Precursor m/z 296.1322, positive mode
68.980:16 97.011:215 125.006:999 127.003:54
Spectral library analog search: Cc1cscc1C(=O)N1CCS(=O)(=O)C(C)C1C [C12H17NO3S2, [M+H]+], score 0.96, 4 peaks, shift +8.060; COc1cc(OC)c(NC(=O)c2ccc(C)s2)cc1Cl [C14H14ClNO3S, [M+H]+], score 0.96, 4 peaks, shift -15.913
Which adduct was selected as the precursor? [M+H]+
Candidate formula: C15H21NO3S
Which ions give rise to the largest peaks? 125.006 C6H5OS+; 97.011 C5H5S+
Candidate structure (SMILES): CCOC(=O)CCN(CC1CC1)C(=O)c1ccc(C)s1
Which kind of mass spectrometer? Bruker timsTOF Pro 2
CE: 60 eV
Collision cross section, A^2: 168.2
